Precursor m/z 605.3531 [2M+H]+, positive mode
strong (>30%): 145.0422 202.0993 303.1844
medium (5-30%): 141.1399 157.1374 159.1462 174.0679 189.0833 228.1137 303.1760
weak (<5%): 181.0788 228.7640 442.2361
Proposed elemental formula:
C16H22N4O2
Resolved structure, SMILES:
CC(CO)N1CCCN(C(=O)c2cccc3[nH]cnc23)CC1
Library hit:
2-[4-(1H-1,3-benzodiazole-4-carbonyl)-1,4-diazepan-1-yl]propan-1-ol
MS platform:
Bruker timsTOF Pro 2
Energy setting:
60 eV
Collision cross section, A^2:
229.1
